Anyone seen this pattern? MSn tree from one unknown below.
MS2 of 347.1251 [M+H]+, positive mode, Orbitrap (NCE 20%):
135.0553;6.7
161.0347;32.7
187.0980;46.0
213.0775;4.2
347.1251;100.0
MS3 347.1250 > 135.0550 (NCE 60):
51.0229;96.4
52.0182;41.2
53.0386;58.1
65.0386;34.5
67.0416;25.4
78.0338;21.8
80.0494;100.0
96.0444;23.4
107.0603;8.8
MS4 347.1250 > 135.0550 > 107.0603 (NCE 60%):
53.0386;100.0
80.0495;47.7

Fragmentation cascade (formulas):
C18H15N6O2+ -(C11H8N4O)-> C7H7N2O+ -(CO)-> C6H7N2+
FORMULA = C18H14N6O2
SMILES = O=C(Nc1ccc(Nc2ncccn2)cc1)c1cn[nH]c1-c1ccco1
